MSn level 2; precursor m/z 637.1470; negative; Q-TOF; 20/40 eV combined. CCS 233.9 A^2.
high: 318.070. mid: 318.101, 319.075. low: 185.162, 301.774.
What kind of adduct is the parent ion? [2M-H]-
Best-fit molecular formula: C17H15ClFNO2
What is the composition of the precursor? C34H29Cl2F2N2O4-
Give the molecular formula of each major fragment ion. 318.070 C17H14ClFNO2-
